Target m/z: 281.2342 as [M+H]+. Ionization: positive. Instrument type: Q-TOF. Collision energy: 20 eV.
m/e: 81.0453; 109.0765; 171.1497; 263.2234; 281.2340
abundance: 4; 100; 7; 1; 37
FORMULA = C15H28N4O
GROUPS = alcohol, tertiary amine, piperazine, pyrazole
SMILES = c1nn(CC)cc1CN1CCN(CC(C)(C)O)C(C)C1
